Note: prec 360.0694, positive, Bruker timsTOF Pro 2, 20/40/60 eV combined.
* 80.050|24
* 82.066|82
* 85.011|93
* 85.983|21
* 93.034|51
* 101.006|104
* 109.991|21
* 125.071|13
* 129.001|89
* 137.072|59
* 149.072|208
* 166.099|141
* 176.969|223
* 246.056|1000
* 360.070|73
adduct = [M+H]+
formula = C13H17N3O5S2
precursor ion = C13H18N3O5S2+
fragments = 176.969 C5H5O3S2+; 166.099 C8H12N3O+; 149.072 C8H9N2O+
groups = methoxy; sulfonamide; thiophene
smiles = COc1ccsc1S(=O)(=O)NCC1CCC(c2nc(C)no2)O1
name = 3-methoxy-N-{[(2R,5S)-5-(3-methyl-1,2,4-oxadiazol-5-yl)oxolan-2-yl]methyl}thiophene-2-sulfonamide
